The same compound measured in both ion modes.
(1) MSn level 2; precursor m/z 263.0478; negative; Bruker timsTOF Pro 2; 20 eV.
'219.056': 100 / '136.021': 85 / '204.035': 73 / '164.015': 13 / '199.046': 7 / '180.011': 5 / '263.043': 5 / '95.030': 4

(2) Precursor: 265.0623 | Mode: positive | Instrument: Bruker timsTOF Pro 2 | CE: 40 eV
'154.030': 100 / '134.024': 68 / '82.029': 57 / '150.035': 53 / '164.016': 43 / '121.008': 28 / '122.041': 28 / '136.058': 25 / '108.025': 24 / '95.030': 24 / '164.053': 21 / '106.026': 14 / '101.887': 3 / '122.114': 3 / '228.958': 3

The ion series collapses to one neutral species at 264.0551 from 263.0478 as [M-H]-, 264.0550 from 265.0623 as [M+H]+.
Q: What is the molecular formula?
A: C12H9FN2O4
Q: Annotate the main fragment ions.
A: from the [M-H]- precursor, 204.035 C10H5FN2O2-, 180.011 C8H3FNO3-, 164.015 C8H3FNO2-, 136.021 C7H3FNO-, 95.030 C6H4F-
Q: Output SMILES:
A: Cc1cc(C(=O)Nc2ccc(F)c(C(=O)O)c2)on1
Q: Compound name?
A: 2-fluoro-5-(3-methyl-1,2-oxazole-5-amido)benzoic acid
